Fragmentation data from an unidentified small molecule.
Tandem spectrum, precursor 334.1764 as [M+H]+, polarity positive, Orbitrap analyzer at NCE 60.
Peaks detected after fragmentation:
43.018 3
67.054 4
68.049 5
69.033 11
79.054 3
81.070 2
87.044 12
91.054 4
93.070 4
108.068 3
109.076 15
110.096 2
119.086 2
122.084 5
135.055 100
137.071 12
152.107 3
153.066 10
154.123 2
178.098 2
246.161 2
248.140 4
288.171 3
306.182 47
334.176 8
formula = C17H23N3O4
smiles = O=C(O)C1CCC(C2CCN(C(=O)c3cnc4n3CCC4)CC2)O1
